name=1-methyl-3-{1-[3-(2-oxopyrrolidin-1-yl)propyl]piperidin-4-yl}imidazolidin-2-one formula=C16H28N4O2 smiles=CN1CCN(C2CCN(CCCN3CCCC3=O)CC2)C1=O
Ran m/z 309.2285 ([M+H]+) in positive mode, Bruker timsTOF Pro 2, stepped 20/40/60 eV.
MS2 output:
abundant (30-100%): m/z 309.229, 126.092, 98.060
less abundant (5-30%): m/z 70.065
low abundance (0-5%): m/z 139.087, 69.034, 98.097, 167.118
Collision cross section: 173.2
